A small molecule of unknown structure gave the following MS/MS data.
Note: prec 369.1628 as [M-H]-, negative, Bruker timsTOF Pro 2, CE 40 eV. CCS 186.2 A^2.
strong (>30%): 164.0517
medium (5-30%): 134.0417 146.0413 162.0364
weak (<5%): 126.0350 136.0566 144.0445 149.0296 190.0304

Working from [M-H]-: M = 369.1628 + 1.0073 = 370.1701 Da.
Accurate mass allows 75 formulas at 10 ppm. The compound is C21H23FN2O3 (+2.2 ppm, 11 rings plus double bonds).
Fragment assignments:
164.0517 C9H7FNO-, loss of C12H15NO2
162.0364 C9H5FNO-, loss of C12H17NO2
146.0413 C9H5FN-, loss of C12H17NO3
136.0566 C8H7FN-, loss of C13H15NO3
134.0417 C8H5FN-, loss of C13H17NO3
The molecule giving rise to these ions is CC(C)OCc1cccc(CNC(=O)C2CC(=O)Nc3cc(F)ccc32)c1 (C21H23FN2O3).
